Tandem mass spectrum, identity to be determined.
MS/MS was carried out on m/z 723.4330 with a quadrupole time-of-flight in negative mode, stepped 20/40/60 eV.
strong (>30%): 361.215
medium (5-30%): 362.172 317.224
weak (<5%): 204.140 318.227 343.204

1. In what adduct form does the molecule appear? [2M-H]-
2. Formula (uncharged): C20H30N2O4
3. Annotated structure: CC1CN(Cc2ccc(C(=O)NC(C)(C)CCC(=O)O)cc2)CC(C)O1
